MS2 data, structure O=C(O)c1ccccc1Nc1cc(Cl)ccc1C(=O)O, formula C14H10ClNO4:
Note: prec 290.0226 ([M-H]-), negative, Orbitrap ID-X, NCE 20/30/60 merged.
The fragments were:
290.0214 = 100, 202.0418 = 80, 44.9977 = 34, 246.0315 = 31, 166.0056 = 12, 166.0654 = 11, 228.0211 = 4, 41.9980 = 3
